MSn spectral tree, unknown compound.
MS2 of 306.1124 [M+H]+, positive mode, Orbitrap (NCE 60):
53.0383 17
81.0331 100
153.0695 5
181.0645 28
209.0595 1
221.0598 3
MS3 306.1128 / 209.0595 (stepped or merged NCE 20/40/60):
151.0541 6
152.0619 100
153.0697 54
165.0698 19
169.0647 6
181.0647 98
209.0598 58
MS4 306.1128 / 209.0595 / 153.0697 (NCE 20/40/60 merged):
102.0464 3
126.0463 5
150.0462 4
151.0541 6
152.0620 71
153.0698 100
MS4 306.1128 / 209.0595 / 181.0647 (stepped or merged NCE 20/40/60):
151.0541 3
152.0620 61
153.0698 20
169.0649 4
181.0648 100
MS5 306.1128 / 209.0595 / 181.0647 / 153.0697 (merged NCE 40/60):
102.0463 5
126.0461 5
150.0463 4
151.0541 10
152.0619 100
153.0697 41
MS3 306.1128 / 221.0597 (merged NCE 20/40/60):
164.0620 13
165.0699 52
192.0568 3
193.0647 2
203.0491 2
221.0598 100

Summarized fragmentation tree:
C19H16NO3+, minus C5H7NO gives C14H9O2+, minus C2O2 gives C12H9+
C19H16NO3+, minus C5H7NO gives C14H9O2+, minus CO gives C13H9O+, minus CO gives C12H9+
C19H16NO3+, minus C4H7NO gives C15H9O2+
formula: C19H15NO3
smiles: C(NC(=O)Cc1coc2ccc3ccccc3c12)c1ccco1
